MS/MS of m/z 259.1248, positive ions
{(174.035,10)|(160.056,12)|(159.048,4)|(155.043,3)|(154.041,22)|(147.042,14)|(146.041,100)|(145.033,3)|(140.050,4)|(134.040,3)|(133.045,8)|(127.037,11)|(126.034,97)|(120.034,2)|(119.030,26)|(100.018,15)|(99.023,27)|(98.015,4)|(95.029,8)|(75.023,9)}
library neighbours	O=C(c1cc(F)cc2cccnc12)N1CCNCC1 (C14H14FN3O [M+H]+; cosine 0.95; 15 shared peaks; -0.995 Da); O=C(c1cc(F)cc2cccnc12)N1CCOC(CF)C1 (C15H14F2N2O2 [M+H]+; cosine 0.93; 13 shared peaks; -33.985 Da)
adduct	[M+H]+
formula	C15H15FN2O
fragments	174.035 C10H5FNO+, 146.041 C9H5FN+, 126.034 C9H4N+
smiles	CN(CC1CC1)C(=O)c1cc(F)cc2cccnc12
instrument	Bruker timsTOF Pro 2
collision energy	60 eV
ccs	155.6
